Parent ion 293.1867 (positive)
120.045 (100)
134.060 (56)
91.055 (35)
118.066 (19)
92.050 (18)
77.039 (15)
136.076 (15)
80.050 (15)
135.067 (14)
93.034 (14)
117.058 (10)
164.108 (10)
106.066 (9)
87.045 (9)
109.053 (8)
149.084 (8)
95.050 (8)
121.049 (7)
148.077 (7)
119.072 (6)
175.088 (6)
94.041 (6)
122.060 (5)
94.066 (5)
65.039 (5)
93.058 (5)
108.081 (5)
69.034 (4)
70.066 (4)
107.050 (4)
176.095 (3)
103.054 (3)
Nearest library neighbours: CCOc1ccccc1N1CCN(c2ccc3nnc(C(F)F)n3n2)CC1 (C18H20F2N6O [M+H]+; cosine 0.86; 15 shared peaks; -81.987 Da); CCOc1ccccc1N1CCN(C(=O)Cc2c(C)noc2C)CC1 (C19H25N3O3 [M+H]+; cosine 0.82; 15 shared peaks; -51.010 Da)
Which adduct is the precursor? [M+H]+
Determine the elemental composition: C16H24N2O3
Which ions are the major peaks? 134.060 C8H8NO+; 120.045 C7H6NO+; 118.066 C8H8N+; 92.050 C6H6N+; 91.055 C7H7+
Name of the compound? 4-[4-(2-ethoxyphenyl)piperazin-1-yl]butanoic acid
Molecular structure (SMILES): CCOc1ccccc1N1CCN(CCCC(=O)O)CC1
Instrument: Bruker timsTOF Pro 2
Energy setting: 60 eV
Collision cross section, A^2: 171.2
